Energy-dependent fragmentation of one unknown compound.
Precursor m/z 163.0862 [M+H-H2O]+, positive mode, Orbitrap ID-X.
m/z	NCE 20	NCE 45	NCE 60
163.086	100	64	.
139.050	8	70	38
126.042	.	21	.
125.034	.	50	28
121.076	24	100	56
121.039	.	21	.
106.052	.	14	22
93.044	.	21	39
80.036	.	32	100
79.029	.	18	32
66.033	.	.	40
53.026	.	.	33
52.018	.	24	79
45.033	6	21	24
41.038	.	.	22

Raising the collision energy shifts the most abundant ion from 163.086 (C9H11N2O+) to 80.036 (C4H4N2+).
Which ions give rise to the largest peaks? 121.076 C7H9N2+, 121.039 C6H5N2O+, 106.052 C6H6N2+, 93.044 C5H5N2+, 80.036 C4H4N2+, 79.029 C4H3N2+, 41.038 C3H5+. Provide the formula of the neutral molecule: C9H12N2O2. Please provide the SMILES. CC1CCCc2nc(C(=O)O)cn21.
